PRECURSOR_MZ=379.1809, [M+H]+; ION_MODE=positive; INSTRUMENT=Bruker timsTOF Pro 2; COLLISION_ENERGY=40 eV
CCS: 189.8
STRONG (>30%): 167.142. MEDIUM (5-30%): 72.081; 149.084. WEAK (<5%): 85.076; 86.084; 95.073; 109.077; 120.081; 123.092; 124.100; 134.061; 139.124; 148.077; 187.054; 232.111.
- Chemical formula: C18H26N4O3S
- Inferred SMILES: Cc1ccc2c(c1)OCCN2S(=O)(=O)c1c(C)nn(CCN(C)C)c1C
